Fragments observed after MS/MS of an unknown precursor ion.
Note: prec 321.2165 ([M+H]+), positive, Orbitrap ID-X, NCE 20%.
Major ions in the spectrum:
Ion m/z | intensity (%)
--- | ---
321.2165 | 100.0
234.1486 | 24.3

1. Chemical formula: C18H28N2O3
2. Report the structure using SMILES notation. CC(C)(C)c1ccc(OCC(=O)NCCN2CCOCC2)cc1
3. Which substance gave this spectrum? 2-(4-tert-butylphenoxy)-N-[2-(4-morpholinyl)ethyl]acetamide
